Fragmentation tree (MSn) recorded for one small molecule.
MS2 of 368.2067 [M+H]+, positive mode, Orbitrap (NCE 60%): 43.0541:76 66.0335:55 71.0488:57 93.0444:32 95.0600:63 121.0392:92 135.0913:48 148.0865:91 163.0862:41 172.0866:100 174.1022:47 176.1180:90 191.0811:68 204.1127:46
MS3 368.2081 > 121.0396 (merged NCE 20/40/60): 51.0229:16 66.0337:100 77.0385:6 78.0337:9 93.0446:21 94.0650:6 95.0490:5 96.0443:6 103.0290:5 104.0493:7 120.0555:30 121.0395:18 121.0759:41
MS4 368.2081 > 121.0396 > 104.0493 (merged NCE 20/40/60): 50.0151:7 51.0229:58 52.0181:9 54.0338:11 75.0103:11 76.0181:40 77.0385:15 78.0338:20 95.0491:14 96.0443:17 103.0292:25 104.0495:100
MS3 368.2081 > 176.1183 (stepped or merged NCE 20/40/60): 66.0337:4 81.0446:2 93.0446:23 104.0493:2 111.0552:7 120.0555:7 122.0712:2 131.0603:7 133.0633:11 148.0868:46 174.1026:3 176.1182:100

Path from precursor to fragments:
C20H26N5O2+ -(C14H21N3O)-> C6H5N2O+
C20H26N5O2+ -(C10H12N2O2)-> C10H14N3+
1. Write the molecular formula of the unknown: C20H25N5O2
2. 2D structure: CC(C)C(=O)Nc1cc(C(=O)Nc2cccnc2N2CCCCC2)ccn1
